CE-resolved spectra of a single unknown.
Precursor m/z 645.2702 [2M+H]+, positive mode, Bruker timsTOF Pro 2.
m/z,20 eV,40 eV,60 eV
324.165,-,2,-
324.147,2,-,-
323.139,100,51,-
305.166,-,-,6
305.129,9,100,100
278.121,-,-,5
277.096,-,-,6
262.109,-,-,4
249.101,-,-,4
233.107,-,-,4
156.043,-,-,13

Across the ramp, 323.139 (C19H19N2O3+) is the base peak at the low end and 305.129 (C19H17N2O2+) at the high end.
Product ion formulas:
323.139 C19H19N2O3+, 305.129 C19H17N2O2+, 156.043 C10H6NO+
Neutral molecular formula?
C19H18N2O3
Elucidated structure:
CCOc1ccc(NC(=O)c2cncc3ccccc23)cc1CO
